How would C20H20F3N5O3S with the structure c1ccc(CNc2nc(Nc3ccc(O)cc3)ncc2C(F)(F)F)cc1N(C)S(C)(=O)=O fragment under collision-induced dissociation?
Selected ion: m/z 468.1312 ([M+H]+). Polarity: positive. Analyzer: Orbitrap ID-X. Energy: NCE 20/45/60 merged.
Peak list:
(468.1313, 88) [C20H21F3N5O3S+] (389.1456, 35) [C19H18F3N5O+] (372.1196, 47) (349.1332, 66) (348.1252, 37) [C19H15FN5O+] (271.0798, 77) (216.0565, 35) [C11H7FN3O+] (198.0586, 35) (135.0914, 70) [C8H11N2+] (120.0804, 100) [C8H10N+] (119.0726, 76) (118.0648, 24) [C8H8N+]
